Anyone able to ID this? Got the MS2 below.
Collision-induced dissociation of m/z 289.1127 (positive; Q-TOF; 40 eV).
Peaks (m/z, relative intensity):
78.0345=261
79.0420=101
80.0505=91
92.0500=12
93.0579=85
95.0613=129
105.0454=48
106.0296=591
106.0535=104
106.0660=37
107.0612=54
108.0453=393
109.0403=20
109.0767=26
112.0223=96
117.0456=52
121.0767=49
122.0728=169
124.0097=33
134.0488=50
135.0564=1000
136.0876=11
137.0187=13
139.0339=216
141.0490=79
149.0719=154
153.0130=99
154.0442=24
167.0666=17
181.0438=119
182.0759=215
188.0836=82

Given [M+H]+, one obtains M = 289.1127 - 1.0073 = 288.1054 Da.
The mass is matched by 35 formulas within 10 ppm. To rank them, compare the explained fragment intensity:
C14H16N4OS +3.3 ppm, 99%
C11H17FN4O2S -0.7 ppm, 98%
C11H20N4OS2 -8.4 ppm, 96%
C12H21N2O2PS -2.5 ppm, 94%
Tie-break: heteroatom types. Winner C14H16N4OS (+3.3 ppm, RDBE 9); runner-up C11H17FN4O2S needs more element kinds.
Explained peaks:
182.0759 C8H12N3S+, loss of C6H5NO
149.0719 C8H9N2O+, loss of C6H8N2S
139.0339 C6H7N2S+, loss of C8H10N2O
135.0564 C7H7N2O+, loss of C7H10N2S
122.0728 C6H8N3+, loss of C8H9NOS
108.0453 C6H6NO+, loss of C8H11N3S
106.0296 C6H4NO+, loss of C8H13N3S
95.0613 C5H7N2+, loss of C9H10N2OS
78.0345 C5H4N+, loss of C9H13N3OS
Substructures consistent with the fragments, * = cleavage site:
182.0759 *N1CCSCC1c1cnn(C)c1
149.0719 *CCN(*)C(=O)c1cccnc1
139.0339 *SCC(*)c1cnn(C)c1
135.0564 *CN(*)C(=O)c1cccnc1
Match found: C14H16N4OS / Cn1cc(C2CSCCN2C(=O)c2cccnc2)cn1
